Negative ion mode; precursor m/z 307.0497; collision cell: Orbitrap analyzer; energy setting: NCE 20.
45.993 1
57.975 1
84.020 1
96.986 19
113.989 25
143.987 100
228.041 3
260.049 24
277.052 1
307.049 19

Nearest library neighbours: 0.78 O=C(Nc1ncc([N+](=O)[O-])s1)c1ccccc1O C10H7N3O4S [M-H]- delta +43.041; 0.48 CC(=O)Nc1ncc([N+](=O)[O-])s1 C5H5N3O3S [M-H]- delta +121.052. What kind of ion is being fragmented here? [M-H]-. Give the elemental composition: C12H12N4O4S. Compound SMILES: [O-][N+](=O)c1cnc(NC(=O)NCc2ccc(OC)cc2)s1. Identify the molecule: AR-A014418.
